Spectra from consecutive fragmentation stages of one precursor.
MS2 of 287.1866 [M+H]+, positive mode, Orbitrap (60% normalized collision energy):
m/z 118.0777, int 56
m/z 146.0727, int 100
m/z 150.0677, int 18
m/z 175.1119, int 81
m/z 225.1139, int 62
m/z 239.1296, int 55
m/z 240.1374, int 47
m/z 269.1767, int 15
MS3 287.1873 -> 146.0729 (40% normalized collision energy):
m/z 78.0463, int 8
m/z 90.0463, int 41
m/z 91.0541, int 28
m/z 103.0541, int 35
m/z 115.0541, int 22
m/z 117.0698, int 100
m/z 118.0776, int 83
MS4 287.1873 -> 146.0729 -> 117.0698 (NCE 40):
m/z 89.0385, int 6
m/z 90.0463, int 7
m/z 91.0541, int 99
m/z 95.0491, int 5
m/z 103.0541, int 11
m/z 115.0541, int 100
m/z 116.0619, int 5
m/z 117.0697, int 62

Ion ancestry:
C16H23N4O+ -(C6H13N4)-> C10H10O+ -(CHO)-> C9H9+
Identify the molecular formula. C16H22N4O. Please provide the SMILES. CCC(C)(C)c1ccc(C(=O)Nc2nc(C)n(C)n2)cc1.
